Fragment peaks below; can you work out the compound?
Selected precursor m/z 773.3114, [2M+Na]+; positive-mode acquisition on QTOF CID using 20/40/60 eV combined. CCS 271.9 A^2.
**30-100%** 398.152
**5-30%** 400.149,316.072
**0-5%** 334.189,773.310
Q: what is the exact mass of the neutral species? 375.1617. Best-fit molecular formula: C19H25N3O3S. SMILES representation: Cc1nc(S(=O)(=O)Cc2ccc(C(N)=O)cc2)n(C2CCCCC2)c1C. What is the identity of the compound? 4-{[(1-cyclohexyl-4,5-dimethyl-1H-imidazol-2-yl)sulfonyl]methyl}benzamide.
